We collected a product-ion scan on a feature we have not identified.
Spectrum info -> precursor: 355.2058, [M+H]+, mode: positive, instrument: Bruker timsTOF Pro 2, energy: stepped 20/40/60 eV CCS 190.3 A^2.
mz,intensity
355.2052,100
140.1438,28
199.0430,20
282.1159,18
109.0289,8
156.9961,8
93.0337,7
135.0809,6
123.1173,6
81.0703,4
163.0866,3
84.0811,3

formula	C18H30N2O3S
smiles	CC1(C)CC(NS(=O)(=O)c2ccc(OCCC)cc2)CC(C)(C)N1
